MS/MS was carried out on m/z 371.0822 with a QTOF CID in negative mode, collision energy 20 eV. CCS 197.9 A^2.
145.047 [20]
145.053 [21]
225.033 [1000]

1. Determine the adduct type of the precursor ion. [M-H]-
2. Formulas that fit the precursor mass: C17H16N4O4S (+0.7 ppm), C20H13ClN6 (+1.2 ppm), C19H23Cl2FS (+3.6 ppm), C12H22FN2O6PS (-6.8 ppm); 147 CHNOPSFCl formulas within 10 ppm
3. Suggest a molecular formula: C17H16N4O4S
4. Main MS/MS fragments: 225.033 C9H9N2O3S-
5. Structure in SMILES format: CNS(=O)(=O)c1ccc(CNC(=O)c2cc(-c3ccccn3)no2)cc1
